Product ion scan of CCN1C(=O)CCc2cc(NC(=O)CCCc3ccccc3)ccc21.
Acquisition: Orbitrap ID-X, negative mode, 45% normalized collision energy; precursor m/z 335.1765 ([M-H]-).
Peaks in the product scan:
• 41.0030: 3 (C2HO-)
• 160.0643: 27 (C9H8N2O-)
• 187.0515: 7 (C10H7N2O2-)
• 189.1035: 100 (C11H13N2O-)
• 335.1776: 6 (C21H23N2O2-)
